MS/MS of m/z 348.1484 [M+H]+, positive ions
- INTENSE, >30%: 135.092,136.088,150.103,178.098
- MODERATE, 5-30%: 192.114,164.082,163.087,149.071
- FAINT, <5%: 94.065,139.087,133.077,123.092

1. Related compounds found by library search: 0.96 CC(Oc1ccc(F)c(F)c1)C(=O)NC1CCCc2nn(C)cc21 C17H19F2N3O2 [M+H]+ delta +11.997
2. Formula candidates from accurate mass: C18H22ClN3O2 (+3.1 ppm), C11H19ClFN9O (+7.5 ppm), C8H26ClN9S2 (-8.6 ppm), C8H17F4N9O2 (-8.7 ppm), C12H27Cl2N3O4 (+9.4 ppm); 65 CHNOPSFCl formulas within 10 ppm
3. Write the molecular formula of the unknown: C18H22ClN3O2
4. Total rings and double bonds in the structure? 9
5. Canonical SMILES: Cc1cc(Cl)ccc1OC(C)C(=O)NC1CCCc2nn(C)cc21
6. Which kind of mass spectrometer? Bruker timsTOF Pro 2
7. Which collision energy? 40 eV
8. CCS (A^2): 174.9
